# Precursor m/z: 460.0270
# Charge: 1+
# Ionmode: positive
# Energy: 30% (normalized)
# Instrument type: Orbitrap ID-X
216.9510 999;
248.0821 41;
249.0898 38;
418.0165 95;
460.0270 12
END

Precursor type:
[M+H]+
neutral_monoisotopic_mass:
459.0192
Precursor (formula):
C18H15IN5O2+
Major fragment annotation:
418.0165 C16H13IN5O+; 216.9510 C7H6I+
Can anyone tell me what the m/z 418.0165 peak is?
C16H13IN5O+
Neutral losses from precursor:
C2H2O (ketene) to 418.0165
Candidate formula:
C18H14IN5O2
Rings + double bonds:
14
Chemical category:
Benzimidazoles
Functional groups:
amide; benzene ring; imidazole
Canonical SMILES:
CC(=O)Nc1nonc1-c1nc2ccccc2n1Cc1cccc(I)c1
